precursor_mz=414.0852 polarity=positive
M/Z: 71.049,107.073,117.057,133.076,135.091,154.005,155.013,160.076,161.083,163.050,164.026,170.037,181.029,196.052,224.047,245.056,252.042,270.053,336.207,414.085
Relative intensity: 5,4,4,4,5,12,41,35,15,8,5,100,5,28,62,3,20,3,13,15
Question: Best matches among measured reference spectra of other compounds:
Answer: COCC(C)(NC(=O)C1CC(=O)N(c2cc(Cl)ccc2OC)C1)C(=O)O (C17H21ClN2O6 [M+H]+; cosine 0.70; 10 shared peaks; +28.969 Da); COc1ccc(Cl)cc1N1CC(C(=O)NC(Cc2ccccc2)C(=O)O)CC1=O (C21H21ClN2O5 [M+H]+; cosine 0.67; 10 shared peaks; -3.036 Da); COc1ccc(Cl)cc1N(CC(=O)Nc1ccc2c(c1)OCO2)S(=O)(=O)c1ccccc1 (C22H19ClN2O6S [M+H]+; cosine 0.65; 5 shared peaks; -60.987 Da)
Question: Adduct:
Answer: [M+H]+
Question: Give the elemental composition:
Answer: C20H16ClN3O5
Question: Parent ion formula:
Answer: C20H17ClN3O5+
Question: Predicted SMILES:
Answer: COc1ccc(Cl)cc1N1CC(c2nc(-c3ccc4c(c3)OCO4)no2)CC1=O
Question: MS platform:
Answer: Orbitrap ID-X
Question: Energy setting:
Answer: NCE 20/30/60 merged
